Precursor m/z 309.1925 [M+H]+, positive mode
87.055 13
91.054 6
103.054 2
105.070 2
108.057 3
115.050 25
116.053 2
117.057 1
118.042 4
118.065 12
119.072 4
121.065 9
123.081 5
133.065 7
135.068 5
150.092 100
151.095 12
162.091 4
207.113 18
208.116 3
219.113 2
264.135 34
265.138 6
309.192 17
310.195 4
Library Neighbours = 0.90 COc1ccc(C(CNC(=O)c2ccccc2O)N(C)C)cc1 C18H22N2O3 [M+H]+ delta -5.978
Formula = C15H24N4O3
Fragments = 264.135 C13H18N3O3+; 207.113 C11H15N2O2+; 150.092 C9H12NO+; 115.050 C4H7N2O2+; 87.055 C3H7N2O+
Neutral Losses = C2H7N (dimethylamine or ethylamine) to 264.135
Smiles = COc1cccc(C(CNC(=O)CNC(=O)CN)N(C)C)c1
Instrument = Bruker timsTOF Pro 2
Collision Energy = 20/40/60 eV combined
Ccs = 171.5
